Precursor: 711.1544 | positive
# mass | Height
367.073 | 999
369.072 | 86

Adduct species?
[2M+Na]+
What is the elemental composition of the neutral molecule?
C17H16N2O4S
Write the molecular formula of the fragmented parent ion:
C34H32N4NaO8S2+
Which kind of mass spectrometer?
Bruker timsTOF Pro 2
Collision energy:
stepped 20/40/60 eV
Collision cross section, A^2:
258.2
